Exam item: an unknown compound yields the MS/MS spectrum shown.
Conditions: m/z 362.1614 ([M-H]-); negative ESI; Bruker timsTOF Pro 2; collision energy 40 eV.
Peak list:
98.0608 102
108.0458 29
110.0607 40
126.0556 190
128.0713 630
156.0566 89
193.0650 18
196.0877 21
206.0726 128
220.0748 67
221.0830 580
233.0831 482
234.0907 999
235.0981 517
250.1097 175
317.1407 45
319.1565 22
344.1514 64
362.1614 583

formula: C20H21N5O2
smiles: Cc1cc(NCC2(C(N)=O)CCOCC2)n2c(nc3ccccc32)c1C#N
